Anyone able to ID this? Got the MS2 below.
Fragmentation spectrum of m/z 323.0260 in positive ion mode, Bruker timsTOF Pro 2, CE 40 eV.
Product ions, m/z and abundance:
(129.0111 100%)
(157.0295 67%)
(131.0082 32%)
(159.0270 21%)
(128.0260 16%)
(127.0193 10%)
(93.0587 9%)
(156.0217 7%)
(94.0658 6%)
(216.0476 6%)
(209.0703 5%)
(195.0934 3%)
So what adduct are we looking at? [M+H]+. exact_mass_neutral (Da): 322.0179. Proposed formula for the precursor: C14H12ClN2O3S+. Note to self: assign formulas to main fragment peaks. 216.0476 C12H10NOS+; 156.0217 C7H7ClNO+; 128.0260 C6H7ClN+; 94.0658 C6H8N+; 93.0587 C6H7N+. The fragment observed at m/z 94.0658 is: C6H8N+. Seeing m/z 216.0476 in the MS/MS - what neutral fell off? C2H2ClNO2. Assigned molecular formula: C14H11ClN2O3S. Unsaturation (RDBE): 10. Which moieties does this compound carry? methoxy; aniline nitrogen; nitrile; sulfonamide; benzene ring; aryl chloride. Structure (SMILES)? COc1ccc(Cl)c(NS(=O)(=O)c2ccccc2C#N)c1. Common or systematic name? N-(2-chloro-5-methoxyphenyl)-2-cyanobenzene-1-sulfonamide.
